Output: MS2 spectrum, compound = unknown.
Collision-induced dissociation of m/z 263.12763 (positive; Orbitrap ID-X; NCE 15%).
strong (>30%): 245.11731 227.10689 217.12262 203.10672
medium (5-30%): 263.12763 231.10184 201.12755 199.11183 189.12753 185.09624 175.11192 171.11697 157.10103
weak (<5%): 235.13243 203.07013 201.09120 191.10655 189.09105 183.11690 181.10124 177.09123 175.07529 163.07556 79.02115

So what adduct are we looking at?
[M+H]+
Composition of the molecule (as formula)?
C15H18O4
Assigned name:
Psilostachyin B
Suggested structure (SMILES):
C1CC(=O)OC2(C)C1=C(C)CCC1C(=C)C(=O)OC12
